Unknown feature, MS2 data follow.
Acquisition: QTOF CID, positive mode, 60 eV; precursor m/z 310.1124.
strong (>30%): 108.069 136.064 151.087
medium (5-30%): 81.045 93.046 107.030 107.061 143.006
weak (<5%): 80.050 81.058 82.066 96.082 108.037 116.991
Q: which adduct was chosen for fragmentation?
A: [M+H]+
Q: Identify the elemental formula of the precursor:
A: C15H18ClFN3O+
Q: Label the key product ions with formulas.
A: 151.087 C8H11N2O+, 143.006 C7H5ClF+, 108.037 C7H5F+, 107.030 C7H4F+
Q: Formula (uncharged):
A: C15H17ClFN3O
Q: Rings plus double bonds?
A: 8
Q: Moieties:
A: amide, benzene ring, pyrazole, aryl fluoride, aryl chloride
Q: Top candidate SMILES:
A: CC(C)c1cc(C(=O)NCc2c(F)cccc2Cl)nn1C
